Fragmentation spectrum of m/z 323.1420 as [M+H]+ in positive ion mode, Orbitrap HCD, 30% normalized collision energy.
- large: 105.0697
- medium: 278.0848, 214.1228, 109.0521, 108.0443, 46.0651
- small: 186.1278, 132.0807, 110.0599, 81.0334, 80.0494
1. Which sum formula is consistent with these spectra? C16H22N2O3S
2. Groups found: tertiary amine, sulfonamide, benzene ring, furan
3. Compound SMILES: CN(C)C(CNS(=O)(=O)CCc1ccccc1)c1ccco1
